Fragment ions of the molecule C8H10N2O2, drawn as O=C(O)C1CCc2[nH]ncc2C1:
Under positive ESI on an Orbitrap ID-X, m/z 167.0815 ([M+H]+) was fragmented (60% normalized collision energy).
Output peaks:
mass/charge	rel_int
53.038	21
67.054	31
80.049	33
81.044	73
81.057	20
94.065	97
95.049	35
121.076	100
